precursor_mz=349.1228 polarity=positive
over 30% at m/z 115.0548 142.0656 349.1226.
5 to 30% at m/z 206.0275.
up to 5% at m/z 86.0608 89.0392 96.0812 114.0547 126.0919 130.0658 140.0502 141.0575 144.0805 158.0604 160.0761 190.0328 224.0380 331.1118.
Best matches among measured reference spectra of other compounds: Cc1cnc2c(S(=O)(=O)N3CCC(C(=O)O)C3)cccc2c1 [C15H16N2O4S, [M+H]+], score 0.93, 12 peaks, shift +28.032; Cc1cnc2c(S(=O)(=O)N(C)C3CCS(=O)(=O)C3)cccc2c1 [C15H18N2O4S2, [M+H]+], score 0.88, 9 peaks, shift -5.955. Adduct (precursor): [M+H]+. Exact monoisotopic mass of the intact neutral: 348.1144. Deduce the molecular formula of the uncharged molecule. C17H20N2O4S. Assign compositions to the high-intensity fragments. 206.0275 C10H8NO2S+; 190.0328 C10H8NOS+; 142.0656 C10H8N+. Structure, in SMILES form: CCC1C(C(=O)O)CCN1S(=O)(=O)c1cccc2ccc(C)nc12. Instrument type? Bruker timsTOF Pro 2. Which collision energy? stepped 20/40/60 eV. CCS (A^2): 175.9.
